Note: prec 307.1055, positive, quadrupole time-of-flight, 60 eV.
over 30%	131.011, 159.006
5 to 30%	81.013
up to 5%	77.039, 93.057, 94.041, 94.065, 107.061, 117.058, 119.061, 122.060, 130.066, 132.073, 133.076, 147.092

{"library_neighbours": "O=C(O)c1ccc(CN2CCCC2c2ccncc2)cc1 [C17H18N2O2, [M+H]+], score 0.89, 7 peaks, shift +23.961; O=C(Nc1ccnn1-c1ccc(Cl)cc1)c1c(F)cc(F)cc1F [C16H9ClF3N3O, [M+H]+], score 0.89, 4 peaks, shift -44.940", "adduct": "[M+H]+", "formula": "C16H13F3N2O", "smiles": "O=C(Nc1ccc2c(c1)CCCN2)c1ccc(F)c(F)c1F", "name": "2,3,4-trifluoro-N-(1,2,3,4-tetrahydroquinolin-6-yl)benzamide"}
